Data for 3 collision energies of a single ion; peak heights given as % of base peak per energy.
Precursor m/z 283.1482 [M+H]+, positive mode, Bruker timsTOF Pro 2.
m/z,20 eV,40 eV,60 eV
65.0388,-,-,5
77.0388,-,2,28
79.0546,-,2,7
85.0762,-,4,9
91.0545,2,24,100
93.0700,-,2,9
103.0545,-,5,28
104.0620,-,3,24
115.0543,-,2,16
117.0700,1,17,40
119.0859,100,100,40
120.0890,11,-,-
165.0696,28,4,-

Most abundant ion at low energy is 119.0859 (C9H11+); at high energy it is 91.0545 (C7H7+).
Fragments	119.0859 C9H11+, 117.0700 C9H9+, 115.0543 C9H7+, 104.0620 C8H8+, 103.0545 C8H7+, 91.0545 C7H7+, 77.0388 C6H5+
Formula	C14H22N2O2S
Smiles	Cc1cccc(C(C)N2CCN(S(C)(=O)=O)CC2)c1
